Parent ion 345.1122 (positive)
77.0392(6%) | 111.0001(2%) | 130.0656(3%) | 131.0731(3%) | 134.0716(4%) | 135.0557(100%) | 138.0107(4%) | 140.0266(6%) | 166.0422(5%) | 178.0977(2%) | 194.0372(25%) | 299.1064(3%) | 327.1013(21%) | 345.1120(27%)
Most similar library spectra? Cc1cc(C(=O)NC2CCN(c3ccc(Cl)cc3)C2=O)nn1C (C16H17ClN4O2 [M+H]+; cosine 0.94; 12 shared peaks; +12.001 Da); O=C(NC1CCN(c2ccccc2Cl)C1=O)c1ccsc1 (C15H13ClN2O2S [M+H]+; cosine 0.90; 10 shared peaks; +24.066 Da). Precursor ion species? [M+H]+. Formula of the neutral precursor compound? C17H17ClN4O2. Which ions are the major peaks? 327.1013 C17H16ClN4O+, 194.0372 C10H9ClNO+, 135.0557 C7H7N2O+. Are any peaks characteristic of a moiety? 77.0392 = phenyl. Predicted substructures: amide; lactam; benzene ring; pyrazole; aryl chloride. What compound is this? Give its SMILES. O=C(NC1CCN(c2cccc(Cl)c2)C1=O)c1n[nH]c2c1CCC2. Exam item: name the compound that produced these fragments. N-[1-(3-chlorophenyl)-2-oxopyrrolidin-3-yl]-1H,4H,5H,6H-cyclopenta[c]pyrazole-3-carboxamide. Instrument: Bruker timsTOF Pro 2. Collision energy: 20/40/60 eV combined. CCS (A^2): 186.3.
